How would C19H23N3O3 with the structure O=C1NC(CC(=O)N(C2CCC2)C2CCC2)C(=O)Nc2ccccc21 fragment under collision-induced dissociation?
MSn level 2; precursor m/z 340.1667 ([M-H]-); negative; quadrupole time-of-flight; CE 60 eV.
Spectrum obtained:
92.0507:39[C6H6N-] 117.0457:95[C7H5N2-] 144.0325:58[C8H4N2O-] 144.0449:46[C9H6NO-] 145.0407:78[C8H5N2O-] 169.0399:59[C10H5N2O-] 171.0567:100[C10H7N2O-] 198.0438:46[C11H6N2O2-]
